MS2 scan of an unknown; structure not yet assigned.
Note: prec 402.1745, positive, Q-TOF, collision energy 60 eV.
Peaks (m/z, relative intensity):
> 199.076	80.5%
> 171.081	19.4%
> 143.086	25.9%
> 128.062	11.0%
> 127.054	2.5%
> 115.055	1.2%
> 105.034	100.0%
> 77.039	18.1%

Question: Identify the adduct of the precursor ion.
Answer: [M+H]+
Question: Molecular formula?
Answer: C22H27NO4S
Question: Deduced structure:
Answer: Cc1oc(-c2ccccc2)c(C(=O)N2CCS(=O)(=O)C3(CCCCC3)C2)c1C
